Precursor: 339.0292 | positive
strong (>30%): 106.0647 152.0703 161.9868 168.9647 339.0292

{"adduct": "[M+H]+", "candidate_formulas": "C15H12Cl2N2O3 (-1.7 ppm), C16H7ClN4O3 (+3.7 ppm), C7H17ClFN4O2PS2 (+4.8 ppm); 64 CHNOPSFCl formulas within 5 ppm", "formula": "C15H12Cl2N2O3", "groups": "carboxylic acid; urea; benzene ring; aryl chloride", "smiles": "O=C(O)Cc1ccc(NC(=O)Nc2ccc(Cl)cc2Cl)cc1", "instrument": "Orbitrap ID-X", "collision_energy": "NCE 30%"}
